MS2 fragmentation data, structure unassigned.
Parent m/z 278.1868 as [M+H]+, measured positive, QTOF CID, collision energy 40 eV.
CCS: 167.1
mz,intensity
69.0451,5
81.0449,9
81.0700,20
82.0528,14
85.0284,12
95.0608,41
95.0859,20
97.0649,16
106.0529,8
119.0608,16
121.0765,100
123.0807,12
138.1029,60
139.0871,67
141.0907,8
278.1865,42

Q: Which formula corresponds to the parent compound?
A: C15H23N3O2
Q: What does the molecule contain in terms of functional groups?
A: amide; imidazole
Q: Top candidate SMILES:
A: O=C(CCC1CCCCO1)NC1CCc2nccn2C1
